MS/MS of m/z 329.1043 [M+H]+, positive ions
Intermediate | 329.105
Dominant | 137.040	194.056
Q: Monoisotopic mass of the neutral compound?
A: 328.0972
Q: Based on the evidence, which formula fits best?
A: C16H13FN4O3
Q: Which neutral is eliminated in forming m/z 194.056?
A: C8H6FN
Q: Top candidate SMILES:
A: Cc1cccc(C(=O)N2CC(n3cc(C#N)c(=O)[nH]c3=O)C2)c1F
Q: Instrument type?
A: Bruker timsTOF Pro 2
Q: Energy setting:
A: 20 eV
Q: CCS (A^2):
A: 180.7
